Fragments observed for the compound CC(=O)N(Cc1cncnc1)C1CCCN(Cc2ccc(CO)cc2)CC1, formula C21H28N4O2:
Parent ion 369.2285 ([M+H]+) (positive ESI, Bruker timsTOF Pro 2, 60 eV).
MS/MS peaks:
ABUNDANT (30-100%): 77.0384; 91.0541; 93.0698; 121.0651. LESS ABUNDANT (5-30%): 79.0540; 96.0808; 103.0542. LOW ABUNDANCE (0-5%): 98.0965.
